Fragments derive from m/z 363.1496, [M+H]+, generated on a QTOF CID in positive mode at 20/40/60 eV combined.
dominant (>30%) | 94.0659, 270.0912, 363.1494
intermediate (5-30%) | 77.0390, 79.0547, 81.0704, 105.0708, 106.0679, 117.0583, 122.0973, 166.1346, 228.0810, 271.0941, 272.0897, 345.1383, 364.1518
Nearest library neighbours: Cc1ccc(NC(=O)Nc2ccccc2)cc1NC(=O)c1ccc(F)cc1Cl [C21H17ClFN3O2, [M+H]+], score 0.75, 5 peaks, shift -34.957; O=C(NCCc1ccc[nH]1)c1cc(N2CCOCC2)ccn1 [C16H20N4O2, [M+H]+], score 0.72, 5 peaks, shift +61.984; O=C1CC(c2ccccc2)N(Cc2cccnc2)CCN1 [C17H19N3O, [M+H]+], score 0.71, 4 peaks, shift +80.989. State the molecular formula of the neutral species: C17H22N4O3S. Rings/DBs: 9. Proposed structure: O=C(CS(=O)(=O)c1nc(CCC2CCCC2)n[nH]1)Nc1ccccc1.
